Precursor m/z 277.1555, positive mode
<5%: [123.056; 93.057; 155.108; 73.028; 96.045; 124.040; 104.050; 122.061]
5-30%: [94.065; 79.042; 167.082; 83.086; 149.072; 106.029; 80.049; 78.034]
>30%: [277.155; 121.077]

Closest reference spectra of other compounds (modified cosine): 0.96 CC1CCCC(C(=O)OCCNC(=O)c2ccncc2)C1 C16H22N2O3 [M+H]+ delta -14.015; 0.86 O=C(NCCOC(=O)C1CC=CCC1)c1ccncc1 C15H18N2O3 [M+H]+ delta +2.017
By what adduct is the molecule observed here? [M+H]+
Write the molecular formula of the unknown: C15H20N2O3
Fragment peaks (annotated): 121.077 C7H9N2+; 94.065 C6H8N+; 79.042 C5H5N+
Can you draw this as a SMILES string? O=C(NCCOC(=O)C1CCCCC1)c1ccncc1
Which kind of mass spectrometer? Bruker timsTOF Pro 2
Collision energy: stepped 20/40/60 eV
CCS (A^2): 174.9
